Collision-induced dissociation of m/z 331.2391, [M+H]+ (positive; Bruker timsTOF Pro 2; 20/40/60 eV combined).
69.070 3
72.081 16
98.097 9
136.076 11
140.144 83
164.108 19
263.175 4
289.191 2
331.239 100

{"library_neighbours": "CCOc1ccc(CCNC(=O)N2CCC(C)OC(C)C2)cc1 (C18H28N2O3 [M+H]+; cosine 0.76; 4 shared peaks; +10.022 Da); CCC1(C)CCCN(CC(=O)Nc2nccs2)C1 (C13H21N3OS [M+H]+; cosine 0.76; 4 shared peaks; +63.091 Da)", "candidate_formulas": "C17H31FN2O3 (-0.1 ppm), C20H30N2O2 (+3.3 ppm), C13H27FN8O (+8.0 ppm), C25H30 (-8.9 ppm); 13 CHNOPSFCl formulas within 10 ppm", "formula": "C20H30N2O2", "fragments": "263.175 C15H23N2O2+, 164.108 C10H14NO+, 140.144 C9H18N+, 136.076 C8H10NO+, 98.097 C6H12N+, 72.081 C4H10N+, 69.070 C5H9+", "smiles": "COc1ccc2c(c1)CCCN2C(=O)CN(C(C)C)C1CCCC1"}
